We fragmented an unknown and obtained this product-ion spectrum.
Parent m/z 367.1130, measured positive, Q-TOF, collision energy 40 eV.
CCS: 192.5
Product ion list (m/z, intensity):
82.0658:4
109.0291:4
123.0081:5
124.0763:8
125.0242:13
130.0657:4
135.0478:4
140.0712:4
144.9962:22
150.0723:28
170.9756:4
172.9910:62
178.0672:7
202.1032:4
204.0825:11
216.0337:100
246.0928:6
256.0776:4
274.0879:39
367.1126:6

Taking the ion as [M+H]+, the neutral mass is 367.1130 - 1.0073 = 366.1057 Da.
Mass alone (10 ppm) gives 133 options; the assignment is C17H19FN2O4S, error +2.1 ppm, RDBE 9.
Annotated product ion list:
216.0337 C8H10NO4S+, loss of C9H10FN
204.0825 C12H11FNO+, loss of C5H9NO3S
178.0672 C10H9FNO+, loss of C7H11NO3S
172.9910 C6H5O4S+, loss of C11H15FN2
150.0723 C9H9FN+, loss of C8H11NO4S
Substructure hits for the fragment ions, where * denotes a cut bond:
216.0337 *C(=O)c1cc(S(=O)(=O)N(C)C)c(C)o1
178.0672 *C(=O)Nc1ccc(C2CC2)c(F)c1
172.9910 *C(=O)c1cc(S(*)(=O)=O)c(C)o1
150.0723 *Nc1ccc(C2CC2)c(F)c1
So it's Cc1oc(C(=O)Nc2ccc(C3CC3)c(F)c2)cc1S(=O)(=O)N(C)C, which fits C17H19FN2O4S.
Isomers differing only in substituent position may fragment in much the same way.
